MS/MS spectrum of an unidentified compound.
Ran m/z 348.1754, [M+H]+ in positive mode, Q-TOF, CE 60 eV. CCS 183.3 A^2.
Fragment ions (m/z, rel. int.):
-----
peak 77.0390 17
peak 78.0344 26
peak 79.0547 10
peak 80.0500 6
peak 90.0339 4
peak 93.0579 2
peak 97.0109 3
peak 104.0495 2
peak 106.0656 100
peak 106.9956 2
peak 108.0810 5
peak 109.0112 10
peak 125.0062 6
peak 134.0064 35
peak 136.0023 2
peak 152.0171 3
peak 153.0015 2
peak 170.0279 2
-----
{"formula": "C18H25N3O2S", "smiles": "CC(NCc1ccccc1S(=O)(=O)NC(C)(C)C)c1cccnc1", "name": "N-tert-butyl-2-({[1-(pyridin-3-yl)ethyl]amino}methyl)benzene-1-sulfonamide"}
